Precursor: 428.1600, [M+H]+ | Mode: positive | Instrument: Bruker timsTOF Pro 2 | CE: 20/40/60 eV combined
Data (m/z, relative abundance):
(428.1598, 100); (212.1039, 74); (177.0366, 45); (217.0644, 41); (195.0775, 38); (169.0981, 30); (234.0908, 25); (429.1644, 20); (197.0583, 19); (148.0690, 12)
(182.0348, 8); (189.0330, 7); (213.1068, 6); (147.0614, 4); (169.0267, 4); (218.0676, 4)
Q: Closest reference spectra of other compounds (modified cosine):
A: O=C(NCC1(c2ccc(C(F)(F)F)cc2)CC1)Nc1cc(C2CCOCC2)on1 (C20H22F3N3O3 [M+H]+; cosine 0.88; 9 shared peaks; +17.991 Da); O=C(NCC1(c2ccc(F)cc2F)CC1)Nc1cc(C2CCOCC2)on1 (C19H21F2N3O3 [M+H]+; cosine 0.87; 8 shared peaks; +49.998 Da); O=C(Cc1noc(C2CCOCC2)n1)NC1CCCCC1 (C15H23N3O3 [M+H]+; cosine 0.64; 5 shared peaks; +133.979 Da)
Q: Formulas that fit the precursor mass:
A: C20H21F4N3O3 (+1.9 ppm), C17H28ClF2N3O3S (+4.5 ppm), C17H23ClF5N5 (-8.2 ppm); 173 CHNOPSFCl formulas within 10 ppm
Q: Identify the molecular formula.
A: C20H21F4N3O3
Q: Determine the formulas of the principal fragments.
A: 212.1039 C9H14N3O3+; 195.0775 C9H11N2O3+
Q: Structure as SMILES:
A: O=C(NCC1(c2cc(F)cc(C(F)(F)F)c2)CC1)Nc1cc(C2CCOCC2)on1
